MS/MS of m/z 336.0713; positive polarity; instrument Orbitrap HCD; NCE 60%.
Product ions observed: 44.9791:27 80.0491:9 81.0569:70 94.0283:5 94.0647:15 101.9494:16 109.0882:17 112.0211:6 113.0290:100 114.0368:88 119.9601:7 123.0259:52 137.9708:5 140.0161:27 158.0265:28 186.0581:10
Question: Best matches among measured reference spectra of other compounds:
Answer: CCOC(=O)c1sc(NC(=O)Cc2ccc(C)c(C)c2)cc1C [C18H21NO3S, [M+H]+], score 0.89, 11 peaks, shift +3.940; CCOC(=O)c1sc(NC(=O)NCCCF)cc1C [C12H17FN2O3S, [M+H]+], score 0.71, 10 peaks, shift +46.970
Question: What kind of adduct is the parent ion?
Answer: [M+H]+
Question: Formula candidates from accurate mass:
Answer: C12H13F3N3O3P (-1.9 ppm), C16H17NO3S2 (-2.9 ppm), C12H14FNO9 (-3.7 ppm), C14H16F3NOS2 (+4.4 ppm); 43 CHNOPSFCl formulas within 5 ppm
Question: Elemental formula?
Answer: C16H17NO3S2
Question: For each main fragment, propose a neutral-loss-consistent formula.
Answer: 158.0265 C6H8NO2S+; 140.0161 C6H6NOS+; 123.0259 C7H7S+; 114.0368 C5H8NS+; 113.0290 C5H7NS+
Question: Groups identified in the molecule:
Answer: ester; amide; thioether; benzene ring; thiophene
Question: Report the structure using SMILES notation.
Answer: CCOC(=O)c1sc(NC(=O)CSc2ccccc2)cc1C
